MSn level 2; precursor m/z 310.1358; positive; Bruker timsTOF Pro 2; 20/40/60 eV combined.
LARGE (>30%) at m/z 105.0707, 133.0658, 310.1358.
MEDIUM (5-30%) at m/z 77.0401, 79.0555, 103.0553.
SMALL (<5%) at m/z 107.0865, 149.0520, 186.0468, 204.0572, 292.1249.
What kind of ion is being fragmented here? [M+H]+
If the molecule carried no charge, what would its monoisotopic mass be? 309.1277
Based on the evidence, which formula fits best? C18H16FN3O
Formula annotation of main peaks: 204.0572 C10H7FN3O+; 133.0658 C9H9O+
2D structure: c1(C)cc(C)ccc1C(=O)Nc1c[nH]nc1-c1ccccc1F
Compound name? N-[3-(2-fluorophenyl)-1H-pyrazol-4-yl]-2,4-dimethylbenzamide
